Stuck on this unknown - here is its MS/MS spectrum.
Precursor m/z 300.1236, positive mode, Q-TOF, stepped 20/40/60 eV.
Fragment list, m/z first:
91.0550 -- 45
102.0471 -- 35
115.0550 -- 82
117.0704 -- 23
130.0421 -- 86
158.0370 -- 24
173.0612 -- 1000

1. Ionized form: [M+H]+
2. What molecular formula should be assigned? C17H17NO4
3. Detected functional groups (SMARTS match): ester, amide, methoxy, benzene ring, furan, alkyne
4. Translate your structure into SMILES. C#CCC(NC(=O)c1coc2ccc(CC)cc12)C(=O)OC
